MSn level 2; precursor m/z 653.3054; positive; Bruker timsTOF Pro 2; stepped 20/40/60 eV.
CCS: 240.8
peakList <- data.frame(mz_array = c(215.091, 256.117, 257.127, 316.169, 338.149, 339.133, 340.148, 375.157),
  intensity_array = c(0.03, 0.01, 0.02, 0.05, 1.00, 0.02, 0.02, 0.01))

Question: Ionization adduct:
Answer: [2M+Na]+
Question: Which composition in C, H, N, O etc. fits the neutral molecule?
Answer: C17H21N3O3
Question: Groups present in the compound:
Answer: amide; lactam; benzene ring; piperidine
Question: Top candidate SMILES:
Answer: CNC(=O)C1CCCCN1C(=O)CC1C(=O)Nc2ccccc21
